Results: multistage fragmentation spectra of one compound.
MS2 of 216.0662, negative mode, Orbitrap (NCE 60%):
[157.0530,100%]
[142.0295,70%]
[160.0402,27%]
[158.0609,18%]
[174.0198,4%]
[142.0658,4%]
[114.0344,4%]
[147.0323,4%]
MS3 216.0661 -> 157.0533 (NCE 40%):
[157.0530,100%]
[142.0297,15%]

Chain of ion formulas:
C12H10NO3- -(C2H3O2)-> C10H7NO-
{"adduct": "[M-H]-", "formula": "C12H11NO3", "smiles": "COc1ccc2nc(C)cc(C(=O)O)c2c1"}
